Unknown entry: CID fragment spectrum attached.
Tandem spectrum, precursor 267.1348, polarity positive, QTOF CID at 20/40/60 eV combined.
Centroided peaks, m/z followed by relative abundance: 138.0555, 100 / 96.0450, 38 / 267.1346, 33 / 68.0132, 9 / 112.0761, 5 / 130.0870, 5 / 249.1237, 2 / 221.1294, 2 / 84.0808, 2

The [M+H]+ assignment implies a neutral mass of 267.1348 - 1.0073 = 266.1275 Da.
10 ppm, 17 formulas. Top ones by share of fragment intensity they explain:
C13H18N2O4 +3.3 ppm, 100%
C11H20F2N2OS +4.1 ppm, 34%
C11H15FN6O -6.1 ppm, 33%
C8H19ClN6O2 +6.5 ppm, 10%
C7H19N6O3P +7.1 ppm, 38%
Taking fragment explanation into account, C13H18N2O4 ranks highest (+3.3 ppm; RDBE 6).
Key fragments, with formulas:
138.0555 C7H8NO2+, loss of C6H11NO2
130.0870 C6H12NO2+, loss of C7H7NO2
112.0761 C6H10NO+, loss of C7H9NO3
96.0450 C5H6NO+, loss of C8H13NO3
68.0132 C3H2NO+, loss of C10H17NO3
Parts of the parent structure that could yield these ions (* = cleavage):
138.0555 *C(=O)c1c(CC)noc1C
130.0870 *N1CCC(C(=O)O)CC1
112.0761 *c1c(CC)noc1C
The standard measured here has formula C13H18N2O4 and structure C1CC(C(=O)O)CCN1C(=O)c1c(CC)noc1C.
